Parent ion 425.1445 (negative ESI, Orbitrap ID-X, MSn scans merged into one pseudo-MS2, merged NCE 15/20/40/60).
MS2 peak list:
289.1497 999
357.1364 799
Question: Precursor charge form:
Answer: [M+Cl]-
Question: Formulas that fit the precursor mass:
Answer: C21H24F2N2O3 (-1.0 ppm), C24H23FN2O2 (+1.9 ppm), C14H24F2N8OS (-2.8 ppm), C14H30O12 (+3.5 ppm), C14H29F3N4OS2 (+4.1 ppm); 52 CHNOPSFCl formulas within 5 ppm
Question: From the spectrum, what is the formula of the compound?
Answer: C21H24F2N2O3
Question: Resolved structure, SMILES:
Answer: CC(NC(=O)N1CCC(c2ccc(O)cc2)CC1)c1cccc(OC(F)F)c1
